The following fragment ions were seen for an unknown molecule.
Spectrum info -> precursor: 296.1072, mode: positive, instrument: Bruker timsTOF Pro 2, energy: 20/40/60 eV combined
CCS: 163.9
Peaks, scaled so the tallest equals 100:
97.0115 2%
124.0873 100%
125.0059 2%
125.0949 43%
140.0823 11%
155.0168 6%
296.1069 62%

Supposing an [M+H]+ ion, M works out to 296.1072 - 1.0073 = 295.0999 Da.
formula_candidates=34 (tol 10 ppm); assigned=C13H17N3O3S; error=+2.9 ppm; rdbe=7
The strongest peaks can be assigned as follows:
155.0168 C7H7O2S+, loss of C6H11N3O
124.0873 C6H10N3+, loss of C7H8O3S
Product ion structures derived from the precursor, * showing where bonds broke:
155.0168 *CS(=O)(=O)c1ccccc1*
124.0873 *Cc1nnc(CC)n1C
Correct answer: CCc1nnc(CS(=O)(=O)c2ccccc2OC)n1C with formula C13H17N3O3S
